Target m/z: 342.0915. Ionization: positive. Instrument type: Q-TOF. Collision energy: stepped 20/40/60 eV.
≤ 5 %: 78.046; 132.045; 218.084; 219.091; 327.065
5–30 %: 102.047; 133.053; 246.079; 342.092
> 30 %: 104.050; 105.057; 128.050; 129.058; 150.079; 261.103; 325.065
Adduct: [M+H]+
Formula: C17H15N3O3S
Name: 2-(N-methylquinoline-5-sulfonamido)benzamide
Smiles: CN(c1ccccc1C(N)=O)S(=O)(=O)c1cccc2ncccc12
